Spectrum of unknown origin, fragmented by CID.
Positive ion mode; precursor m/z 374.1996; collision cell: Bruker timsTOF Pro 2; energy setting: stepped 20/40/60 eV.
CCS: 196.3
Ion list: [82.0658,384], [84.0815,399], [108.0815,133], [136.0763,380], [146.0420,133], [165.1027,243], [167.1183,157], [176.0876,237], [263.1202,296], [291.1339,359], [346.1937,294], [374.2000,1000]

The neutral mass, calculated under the [M+H]+ assumption, is 374.1996 - 1.0073 = 373.1923 Da.
Of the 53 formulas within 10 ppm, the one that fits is C19H24FN5O2 (+2.5 ppm, RDBE 10).
Working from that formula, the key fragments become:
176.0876 C11H11FN+, loss of C8H14N4O2
146.0420 C9H5FN+, loss of C10H20N4O2
84.0815 C5H10N+, loss of C14H15FN4O2; tetrahydropyridinium (piperidine type)
82.0658 C5H8N+, loss of C14H17FN4O2
The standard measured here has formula C19H24FN5O2 and structure Cc1c(C(=O)N2CCOC(c3ccccc3F)C2)nnn1C1CCNCC1.
